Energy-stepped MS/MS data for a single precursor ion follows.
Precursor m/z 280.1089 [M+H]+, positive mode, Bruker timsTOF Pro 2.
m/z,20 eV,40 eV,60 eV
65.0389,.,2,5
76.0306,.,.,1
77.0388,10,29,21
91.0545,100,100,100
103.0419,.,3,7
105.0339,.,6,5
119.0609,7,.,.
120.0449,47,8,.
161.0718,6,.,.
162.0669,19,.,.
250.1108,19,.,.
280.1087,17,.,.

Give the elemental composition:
C16H13N3O2
Structure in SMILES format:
O=C(Cc1ccccc1)Nc1nonc1-c1ccccc1
